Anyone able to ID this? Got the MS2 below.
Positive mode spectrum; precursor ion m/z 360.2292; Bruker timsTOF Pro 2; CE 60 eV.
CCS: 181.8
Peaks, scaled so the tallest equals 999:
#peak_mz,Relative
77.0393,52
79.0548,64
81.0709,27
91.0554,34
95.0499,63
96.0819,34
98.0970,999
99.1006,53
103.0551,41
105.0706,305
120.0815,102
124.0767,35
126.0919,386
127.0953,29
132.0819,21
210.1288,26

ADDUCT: [M+H]+
FORMULA: C20H29N3O3
SMILES: O=C(CN1CCCCCC1=O)NCc1cccc(CN2CCOCC2)c1
